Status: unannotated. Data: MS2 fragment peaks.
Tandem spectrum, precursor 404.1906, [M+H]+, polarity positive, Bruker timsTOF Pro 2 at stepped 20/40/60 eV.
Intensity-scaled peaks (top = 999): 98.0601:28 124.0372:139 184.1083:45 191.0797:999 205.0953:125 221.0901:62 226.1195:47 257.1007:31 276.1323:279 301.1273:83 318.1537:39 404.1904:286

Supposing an [M+H]+ ion, M works out to 404.1906 - 1.0073 = 403.1833 Da.
Formula: C17H24F3N5O3, +0.5 ppm, RDBE 7 (one of 93 candidates at 10 ppm).
Formulas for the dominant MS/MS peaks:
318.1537 C13H19F3N5O+, loss of C4H6O2
276.1323 C12H17F3N3O+, loss of C5H8N2O2
226.1195 C10H16N3O3+, loss of C7H9F3N2
221.0901 C9H12F3N2O+, loss of C8H13N3O2
205.0953 C9H12F3N2+, loss of C8H13N3O3
191.0797 C8H10F3N2+, loss of C9H15N3O3
184.1083 C8H14N3O2+, loss of C9H11F3N2O
Match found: C17H24F3N5O3 / COCCc1nc(CN2CCOCC2c2c(C)nn(CC(F)(F)F)c2C)no1
